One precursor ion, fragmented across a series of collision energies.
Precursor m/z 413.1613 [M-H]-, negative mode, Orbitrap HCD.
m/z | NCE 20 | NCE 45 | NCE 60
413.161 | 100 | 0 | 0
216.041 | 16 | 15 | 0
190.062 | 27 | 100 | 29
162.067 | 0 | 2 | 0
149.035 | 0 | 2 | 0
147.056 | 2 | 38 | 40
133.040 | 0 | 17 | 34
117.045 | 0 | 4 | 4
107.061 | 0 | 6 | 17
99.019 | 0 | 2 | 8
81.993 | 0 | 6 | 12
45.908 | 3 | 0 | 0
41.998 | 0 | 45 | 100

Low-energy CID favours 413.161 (C24H21N4O3-), whereas high-energy CID favours 41.998 (CNO-).
1. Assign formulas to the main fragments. 216.041 C10H6N3O3-; 190.062 C9H8N3O2-; 147.056 C8H7N2O-; 133.040 C7H5N2O-; 107.061 C6H7N2-; 81.993 C3NO2-; 41.998 CNO-
2. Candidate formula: C24H22N4O3
3. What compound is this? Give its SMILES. Cc1ccc(-c2cccc(CNC(=O)Nc3cccc(N4C(=O)CNC4=O)c3)c2)cc1
4. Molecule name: 1-[3-(2,5-dioxoimidazolidin-1-yl)phenyl]-3-({4'-methyl-[1,1'-biphenyl]-3-yl}methyl)urea
